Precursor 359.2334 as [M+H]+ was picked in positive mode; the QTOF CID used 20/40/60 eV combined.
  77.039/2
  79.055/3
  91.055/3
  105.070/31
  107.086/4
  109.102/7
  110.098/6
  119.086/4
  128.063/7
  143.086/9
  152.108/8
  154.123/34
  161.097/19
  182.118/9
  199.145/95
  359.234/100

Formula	C21H30N2O3
Fragments	199.145 C10H19N2O2+; 182.118 C10H16NO2+; 161.097 C11H13O+; 154.123 C9H16NO+; 152.108 C9H14NO+; 143.086 C11H11+; 128.063 C10H8+; 105.070 C8H9+
Smiles	Cc1ccc(CCCC(=O)N2CCC(C3CCC(C(N)=O)O3)CC2)cc1
